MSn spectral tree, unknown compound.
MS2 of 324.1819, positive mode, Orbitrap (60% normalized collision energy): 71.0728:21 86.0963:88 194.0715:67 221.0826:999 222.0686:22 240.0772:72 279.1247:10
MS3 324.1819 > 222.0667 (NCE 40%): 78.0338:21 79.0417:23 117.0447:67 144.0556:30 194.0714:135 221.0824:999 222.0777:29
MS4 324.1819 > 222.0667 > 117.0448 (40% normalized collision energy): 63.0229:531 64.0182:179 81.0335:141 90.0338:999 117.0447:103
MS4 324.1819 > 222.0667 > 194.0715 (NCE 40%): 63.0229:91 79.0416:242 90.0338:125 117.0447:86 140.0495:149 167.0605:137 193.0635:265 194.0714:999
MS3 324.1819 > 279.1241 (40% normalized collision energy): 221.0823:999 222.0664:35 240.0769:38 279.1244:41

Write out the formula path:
C18H22N5O+ -(C5H14N2)-> C13H8N3O+ -(C6H3NO)-> C7H5N2+
C18H22N5O+ -(C5H14N2)-> C13H8N3O+ -(CO)-> C12H8N3+
C18H22N5O+ -(C2H7N)-> C16H15N4O+
adduct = [M+H]+
formula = C18H21N5O
smiles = c12nc(-c3ccncc3)[nH]c1cccc2C(=O)NC(C)CN(C)C
